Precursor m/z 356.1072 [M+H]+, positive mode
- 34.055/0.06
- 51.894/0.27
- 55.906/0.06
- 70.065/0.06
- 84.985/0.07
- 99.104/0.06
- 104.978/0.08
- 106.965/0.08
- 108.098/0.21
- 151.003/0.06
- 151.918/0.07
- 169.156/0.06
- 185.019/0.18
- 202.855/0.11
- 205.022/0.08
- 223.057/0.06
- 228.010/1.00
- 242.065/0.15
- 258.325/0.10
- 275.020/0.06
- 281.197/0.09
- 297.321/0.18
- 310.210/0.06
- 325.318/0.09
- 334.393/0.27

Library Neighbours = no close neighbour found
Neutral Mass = 355.0991
Formula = C18H17N3O3S
Precursor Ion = C18H18N3O3S+
Smiles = NC(=O)C1CCCCN1C(=O)c1csc(-c2cc3ccccc3o2)n1
Instrument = Bruker timsTOF Pro 2
Collision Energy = 40 eV
Ccs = 257.5
